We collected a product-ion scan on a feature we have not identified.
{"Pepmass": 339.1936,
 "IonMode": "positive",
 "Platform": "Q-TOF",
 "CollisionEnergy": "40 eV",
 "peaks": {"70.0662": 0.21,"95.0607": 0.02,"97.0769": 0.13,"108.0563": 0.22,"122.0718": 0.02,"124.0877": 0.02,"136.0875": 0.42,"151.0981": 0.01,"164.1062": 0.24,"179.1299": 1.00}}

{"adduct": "[M+H]+", "formula": "C18H22N6O", "smiles": "Cn1cc(N2CCN(Cc3nc4ccccc4c(=O)n3C)CC2)cn1"}
